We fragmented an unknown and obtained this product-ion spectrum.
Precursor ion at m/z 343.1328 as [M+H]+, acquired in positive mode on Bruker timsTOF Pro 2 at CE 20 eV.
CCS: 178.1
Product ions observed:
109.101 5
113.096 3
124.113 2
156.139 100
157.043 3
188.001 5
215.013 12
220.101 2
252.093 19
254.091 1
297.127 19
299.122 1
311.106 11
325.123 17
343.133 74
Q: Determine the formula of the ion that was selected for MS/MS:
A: C15H23N2O5S+
Q: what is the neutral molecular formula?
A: C15H22N2O5S
Q: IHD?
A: 6
Q: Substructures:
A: carboxylic acid; methoxy; sulfonamide; pyridine; pyrrolidine
Q: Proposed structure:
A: CCCC1(COC)CCCN1S(=O)(=O)c1ccc(C(=O)O)nc1
